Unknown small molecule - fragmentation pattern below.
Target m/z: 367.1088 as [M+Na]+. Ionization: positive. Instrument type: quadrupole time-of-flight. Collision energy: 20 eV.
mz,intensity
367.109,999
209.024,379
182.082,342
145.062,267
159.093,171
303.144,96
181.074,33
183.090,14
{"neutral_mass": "344.1195", "precursor_ion": "C18H20N2NaO3S+", "fragments": "209.024 C8H10NaO3S+, 181.074 C10H10N2Na+, 145.062 C8H10NaO+", "formula": "C18H20N2O3S", "rdbe": "10", "groups": "methoxy; aniline nitrogen; sulfonamide; benzene ring; indole", "smiles": "N(CC)(c1ccc2[nH]ccc2c1)S(=O)(=O)Cc1cccc(OC)c1"}
